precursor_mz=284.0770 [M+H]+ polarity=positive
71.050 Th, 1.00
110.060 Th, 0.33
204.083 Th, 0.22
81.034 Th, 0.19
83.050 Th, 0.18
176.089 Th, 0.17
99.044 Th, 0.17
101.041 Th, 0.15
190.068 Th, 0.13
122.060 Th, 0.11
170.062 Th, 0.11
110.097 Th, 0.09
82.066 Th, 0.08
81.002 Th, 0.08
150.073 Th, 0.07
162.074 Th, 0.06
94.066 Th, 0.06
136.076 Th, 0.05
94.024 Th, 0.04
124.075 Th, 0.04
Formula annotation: C10H15F2NO4S
Annotate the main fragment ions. 204.083 C9H12F2NO2+, 110.060 C6H8NO+, 71.050 C4H7O+
Translate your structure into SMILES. CS(=O)(=O)C1(C(=O)N2CC(OC(F)F)C2)CCC1
Substance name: 3-(difluoromethoxy)-1-(1-methanesulfonylcyclobutanecarbonyl)azetidine
Instrument: Bruker timsTOF Pro 2
Which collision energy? 40 eV
CCS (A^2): 156.6
